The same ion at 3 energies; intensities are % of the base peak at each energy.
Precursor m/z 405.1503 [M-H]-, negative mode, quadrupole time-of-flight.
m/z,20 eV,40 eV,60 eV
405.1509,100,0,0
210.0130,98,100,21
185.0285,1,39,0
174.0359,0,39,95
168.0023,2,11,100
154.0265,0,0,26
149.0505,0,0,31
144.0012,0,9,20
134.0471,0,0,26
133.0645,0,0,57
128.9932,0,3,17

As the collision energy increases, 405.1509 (C20H23ClFN4O2-) gives way to 168.0023 (C8H4ClFN-) as the dominant ion.
Q: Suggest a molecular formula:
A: C20H24ClFN4O2
Q: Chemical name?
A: N-[1-(4-chloro-3-fluorophenyl)-5-oxopyrrolidin-3-yl]-2-[3,5-dimethyl-1-(propan-2-yl)-1H-pyrazol-4-yl]acetamide
Q: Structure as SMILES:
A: C1(=O)CC(NC(=O)Cc2c(C)nn(C(C)C)c2C)CN1c1ccc(Cl)c(F)c1
